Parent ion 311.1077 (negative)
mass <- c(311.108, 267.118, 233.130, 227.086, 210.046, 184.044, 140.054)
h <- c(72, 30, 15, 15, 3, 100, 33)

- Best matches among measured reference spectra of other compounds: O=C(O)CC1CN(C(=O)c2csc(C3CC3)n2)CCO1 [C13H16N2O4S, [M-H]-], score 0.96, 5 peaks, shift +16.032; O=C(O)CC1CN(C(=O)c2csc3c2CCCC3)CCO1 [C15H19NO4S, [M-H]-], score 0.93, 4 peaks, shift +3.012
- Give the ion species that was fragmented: [M-H]-
- Based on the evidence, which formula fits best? C14H20N2O4S
- Precursor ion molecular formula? C14H19N2O4S-
- Write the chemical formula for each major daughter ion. 267.118 C13H19N2O2S-; 227.086 C10H15N2O2S-; 140.054 C7H10NS-
- 2D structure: CC(C)Cc1nc(C(=O)N2CCOC(CC(=O)O)C2)cs1
- Instrument: Bruker timsTOF Pro 2
- Energy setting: 20 eV
- CCS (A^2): 174.8
